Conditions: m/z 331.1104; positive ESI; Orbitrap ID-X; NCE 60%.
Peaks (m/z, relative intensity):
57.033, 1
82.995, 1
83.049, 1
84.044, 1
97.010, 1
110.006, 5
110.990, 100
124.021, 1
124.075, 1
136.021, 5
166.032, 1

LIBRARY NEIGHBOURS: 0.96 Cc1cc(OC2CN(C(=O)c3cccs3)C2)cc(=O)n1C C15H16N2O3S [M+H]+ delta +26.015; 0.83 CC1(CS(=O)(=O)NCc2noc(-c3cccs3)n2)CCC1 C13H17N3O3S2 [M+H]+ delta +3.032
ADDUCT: [M+H]+
NEUTRAL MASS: 330.1038
CANDIDATE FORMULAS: C12H18F4N2O2S (+1.9 ppm), C17H18N2O3S (-2.1 ppm), C9H17ClF2N6O3 (+3.8 ppm); 38 CHNOPSFCl formulas within 5 ppm
FORMULA: C17H18N2O3S
FRAGMENTS: 136.021 C7H6NS+; 110.990 C5H3OS+; 110.006 C5H4NS+
SMILES: Cc1cc(OC2CN(C(=O)c3ccsc3)C2)cc(=O)n1C1CC1
